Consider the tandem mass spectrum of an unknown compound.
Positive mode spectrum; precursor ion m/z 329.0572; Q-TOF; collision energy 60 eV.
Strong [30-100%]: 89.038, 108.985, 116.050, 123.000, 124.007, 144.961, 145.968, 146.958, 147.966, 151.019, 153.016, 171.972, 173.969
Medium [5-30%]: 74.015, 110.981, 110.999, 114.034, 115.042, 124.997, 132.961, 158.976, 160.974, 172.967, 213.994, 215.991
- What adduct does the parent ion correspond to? [M+H]+
- Molecule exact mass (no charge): 328.0494
- Report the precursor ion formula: C13H15Cl2N4O2+
- Write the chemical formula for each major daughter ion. 213.994 C8H6Cl2N3+; 145.968 C6H4Cl2+; 144.961 C6H3Cl2+; 110.999 C6H4Cl+; 108.985 C6H2Cl+; 74.015 C6H2+
- Calculated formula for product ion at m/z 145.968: C6H4Cl2+
- Which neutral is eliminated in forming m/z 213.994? C5H9NO2
- Composition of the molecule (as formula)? C13H14Cl2N4O2
- What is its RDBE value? 8
- Which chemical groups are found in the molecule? amide; alcohol; benzene ring; aryl chloride
- 2D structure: CC(CO)N(C)C(=O)c1cnnn1-c1cccc(Cl)c1Cl
